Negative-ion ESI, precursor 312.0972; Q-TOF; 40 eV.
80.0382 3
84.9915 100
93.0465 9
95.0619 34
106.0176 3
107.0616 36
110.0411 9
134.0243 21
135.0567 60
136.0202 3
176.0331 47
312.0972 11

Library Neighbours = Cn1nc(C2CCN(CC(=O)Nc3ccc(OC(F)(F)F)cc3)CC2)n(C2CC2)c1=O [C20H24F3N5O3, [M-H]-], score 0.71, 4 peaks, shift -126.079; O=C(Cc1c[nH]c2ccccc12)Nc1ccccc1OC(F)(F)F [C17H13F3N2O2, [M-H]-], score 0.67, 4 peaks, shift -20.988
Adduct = [M-H]-
Formula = C14H14F3N3O2
Fragments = 176.0331 C7H5F3NO-; 135.0567 C7H7N2O-; 134.0243 C7H4NO2-; 107.0616 C6H7N2-; 106.0176 C5H2N2O-; 95.0619 C5H7N2-; 84.9915 CF3O-; 80.0382 C4H4N2-
Smiles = CCc1nccn1CC(=O)Nc1ccc(OC(F)(F)F)cc1
